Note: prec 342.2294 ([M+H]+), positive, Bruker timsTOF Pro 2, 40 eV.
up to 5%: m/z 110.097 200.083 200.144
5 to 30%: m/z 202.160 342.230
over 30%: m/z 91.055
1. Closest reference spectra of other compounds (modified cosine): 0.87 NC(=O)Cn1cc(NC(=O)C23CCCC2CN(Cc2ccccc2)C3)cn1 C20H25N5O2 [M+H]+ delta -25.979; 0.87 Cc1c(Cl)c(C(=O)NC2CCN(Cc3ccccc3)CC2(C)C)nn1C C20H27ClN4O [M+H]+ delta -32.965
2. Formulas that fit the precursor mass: C19H27N5O (+1.7 ppm), C17H32N3O2P (-3.2 ppm), C16H31N5OS (-8.2 ppm); 18 CHNOPSFCl formulas within 10 ppm
3. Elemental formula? C19H27N5O
4. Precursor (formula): C19H28N5O+
5. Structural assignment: CN(CC1(C)CCN(Cc2ccccc2)CC1)C(=O)Cn1cncn1
